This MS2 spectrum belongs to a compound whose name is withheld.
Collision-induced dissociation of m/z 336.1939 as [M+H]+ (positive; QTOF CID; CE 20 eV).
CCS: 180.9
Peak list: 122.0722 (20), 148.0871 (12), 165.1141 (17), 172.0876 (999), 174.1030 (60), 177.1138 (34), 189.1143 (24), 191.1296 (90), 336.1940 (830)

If [M+H]+ is correct, the neutral compound is 336.1939 - 1.0073 = 335.1866 Da.
There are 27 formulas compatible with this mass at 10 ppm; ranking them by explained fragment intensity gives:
C15H22FN7O -1.1 ppm, 100%
C18H21N7 +2.3 ppm, 100%
C17H26ClN5 -3.1 ppm, 100%
C15H25N7S -7.7 ppm, 100%
C17H25N3O4 +6.3 ppm, 87%
Result: C18H21N7 (+2.3 ppm, RDBE 12). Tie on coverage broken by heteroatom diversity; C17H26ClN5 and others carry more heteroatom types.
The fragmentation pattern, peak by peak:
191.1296 C10H15N4+, loss of C8H7N3
177.1138 C9H13N4+, loss of C9H9N3
174.1030 C10H12N3+, loss of C8H10N4
172.0876 C10H10N3+, loss of C8H12N4
Cleavage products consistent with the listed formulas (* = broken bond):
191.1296 *CCN1CCN(c2ncccn2)CC1
177.1138 *CN1CCN(c2ncccn2)CC1
174.1030 *CCNc1cnc2ccccc2n1
172.0876 *CCNc1cnc2ccccc2n1
Identified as N-{2-[4-(pyrimidin-2-yl)piperazin-1-yl]ethyl}quinoxalin-2-amine (C18H21N7); SMILES: c1cnc(N2CCN(CCNc3cnc4ccccc4n3)CC2)nc1
